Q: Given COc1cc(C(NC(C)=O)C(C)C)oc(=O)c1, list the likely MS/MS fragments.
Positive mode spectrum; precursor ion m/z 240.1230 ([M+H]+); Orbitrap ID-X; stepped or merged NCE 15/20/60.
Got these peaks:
| m/z | rel. int. |
|---|---|
| 198.1127 | 100 |
| 125.0233 | 14 |
| 137.0962 | 9 |
| 127.0388 | 9 |
| 69.0332 | 8 |
| 181.0863 | 7 |
| 156.0656 | 7 |
| 198.0772 | 7 |
| 240.1234 | 6 |
| 110.0598 | 5 |
| 72.0805 | 5 |
| 122.0724 | 3 |
| 120.0806 | 3 |
| 155.0576 | 2 |
| 152.1070 | 2 |
| 105.0696 | 2 |
